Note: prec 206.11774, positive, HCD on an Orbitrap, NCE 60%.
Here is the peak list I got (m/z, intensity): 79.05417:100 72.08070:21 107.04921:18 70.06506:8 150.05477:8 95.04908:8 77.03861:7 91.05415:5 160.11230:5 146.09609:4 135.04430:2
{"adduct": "[M+H]+", "formula": "C12H15NO2", "smiles": "O=C(O)C(c1ccccc1)N1CCCC1"}
